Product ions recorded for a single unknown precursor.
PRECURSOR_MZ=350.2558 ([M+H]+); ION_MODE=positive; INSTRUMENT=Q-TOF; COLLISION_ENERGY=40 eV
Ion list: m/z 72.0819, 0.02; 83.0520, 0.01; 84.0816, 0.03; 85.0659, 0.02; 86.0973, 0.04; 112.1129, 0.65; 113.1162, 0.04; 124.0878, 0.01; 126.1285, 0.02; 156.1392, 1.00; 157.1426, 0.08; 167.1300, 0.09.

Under [M+H]+, neutral M equals 350.2558 - 1.0073 = 349.2485 Da.
Exam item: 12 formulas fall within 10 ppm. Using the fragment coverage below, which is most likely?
C15H32FN5O3 -1.1 ppm, 94%
C18H31N5O2 +2.1 ppm, 94%
C16H36N3O3P -2.6 ppm, 94%
C17H35NO6 +6.0 ppm, 88%
C18H36FNO2S +9.9 ppm, 94%
Rather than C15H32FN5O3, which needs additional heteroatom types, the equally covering C18H31N5O2 is selected (+2.1 ppm, RDBE 6).
So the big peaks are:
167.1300 C8H15N4+, loss of C10H17NO2
156.1392 C9H18NO+, loss of C9H14N4O
112.1129 C7H14N+, loss of C11H18N4O2
86.0973 C5H12N+, loss of C13H20N4O2
Record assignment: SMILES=CC(C)C(NC1CCOCC1)C(=O)N1CCN(c2cnn(C)c2)CC1; formula=C18H31N5O2
